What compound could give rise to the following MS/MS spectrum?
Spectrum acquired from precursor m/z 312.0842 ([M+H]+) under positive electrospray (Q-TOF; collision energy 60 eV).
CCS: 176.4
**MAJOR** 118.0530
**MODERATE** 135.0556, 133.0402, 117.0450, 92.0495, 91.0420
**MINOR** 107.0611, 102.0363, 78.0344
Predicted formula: C13H17N3O2S2
Substructure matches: sulfonamide, thioether, pyridine
Proposed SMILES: CC1(C)CN(S(=O)(=O)c2c[nH]c3ncccc23)CCS1
